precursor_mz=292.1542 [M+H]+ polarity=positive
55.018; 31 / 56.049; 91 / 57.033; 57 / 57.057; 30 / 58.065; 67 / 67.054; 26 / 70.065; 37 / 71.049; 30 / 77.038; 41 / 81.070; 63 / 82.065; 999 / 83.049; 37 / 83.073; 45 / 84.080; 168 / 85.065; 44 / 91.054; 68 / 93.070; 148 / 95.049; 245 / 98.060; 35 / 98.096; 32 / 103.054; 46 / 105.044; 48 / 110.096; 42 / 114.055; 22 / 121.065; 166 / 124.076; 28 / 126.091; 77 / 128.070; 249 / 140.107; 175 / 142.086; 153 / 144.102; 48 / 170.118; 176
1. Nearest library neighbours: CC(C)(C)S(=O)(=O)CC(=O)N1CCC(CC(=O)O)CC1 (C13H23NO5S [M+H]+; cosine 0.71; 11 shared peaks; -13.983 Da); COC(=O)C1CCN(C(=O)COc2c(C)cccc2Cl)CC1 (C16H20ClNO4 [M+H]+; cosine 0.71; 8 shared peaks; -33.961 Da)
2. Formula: C16H21NO4
3. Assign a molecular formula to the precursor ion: C16H22NO4+
4. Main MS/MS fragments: 170.118 C9H16NO2+, 140.107 C8H14NO+, 128.070 C6H10NO2+, 95.049 C6H7O+, 82.065 C5H8N+
5. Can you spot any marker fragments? 84.080 = tetrahydropyridinium (piperidine type)
6. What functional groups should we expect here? carboxylic acid; amide; benzene ring; piperidine
7. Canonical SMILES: CC(Oc1ccccc1)C(=O)N1CCC(CC(=O)O)CC1
8. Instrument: Orbitrap ID-X
9. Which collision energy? NCE 60
